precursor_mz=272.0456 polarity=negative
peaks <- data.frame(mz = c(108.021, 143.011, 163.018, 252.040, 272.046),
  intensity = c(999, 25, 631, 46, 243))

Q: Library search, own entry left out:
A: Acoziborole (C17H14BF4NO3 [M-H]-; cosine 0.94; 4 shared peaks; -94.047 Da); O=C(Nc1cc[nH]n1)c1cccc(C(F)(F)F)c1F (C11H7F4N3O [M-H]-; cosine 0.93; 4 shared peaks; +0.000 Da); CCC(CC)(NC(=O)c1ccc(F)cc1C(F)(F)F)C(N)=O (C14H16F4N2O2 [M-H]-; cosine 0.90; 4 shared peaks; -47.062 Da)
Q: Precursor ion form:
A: [M-H]-
Q: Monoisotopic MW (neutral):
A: 273.0525
Q: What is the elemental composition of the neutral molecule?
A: C11H7F4N3O
Q: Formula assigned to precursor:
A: C11H6F4N3O-
Q: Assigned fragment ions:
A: 252.040 C11H5F3N3O-, 163.018 C7H3F4-, 108.021 C4H2N3O-
Q: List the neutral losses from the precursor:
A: FH (hydrogen fluoride) to 252.040
Q: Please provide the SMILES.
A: O=C(Nc1cn[nH]c1)c1cccc(C(F)(F)F)c1F
Q: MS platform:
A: Bruker timsTOF Pro 2
Q: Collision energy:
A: 20 eV
Q: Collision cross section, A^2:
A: 152.7
